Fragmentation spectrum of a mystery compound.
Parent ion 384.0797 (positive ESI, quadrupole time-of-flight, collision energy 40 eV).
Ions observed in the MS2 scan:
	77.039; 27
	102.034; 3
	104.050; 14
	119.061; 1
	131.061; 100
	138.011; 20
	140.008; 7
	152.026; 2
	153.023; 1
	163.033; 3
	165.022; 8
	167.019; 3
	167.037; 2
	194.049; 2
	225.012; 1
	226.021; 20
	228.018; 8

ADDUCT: [M+H]+
NEUTRAL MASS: 383.0720
PRECURSOR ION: C17H15ClN7S+
FRAGMENTS: 226.021 C9H9ClN3S+; 77.039 C6H5+
DIAGNOSTIC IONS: 77.039 = phenyl
FORMULA: C17H14ClN7S
GROUPS: thioether; benzene ring; aryl chloride
SMILES: Cn1c(SCc2nnnn2-c2ccccc2)nnc1-c1ccccc1Cl
NAME: 5-({[5-(2-chlorophenyl)-4-methyl-4H-1,2,4-triazol-3-yl]sulfanyl}methyl)-1-phenyl-1H-1,2,3,4-tetrazole
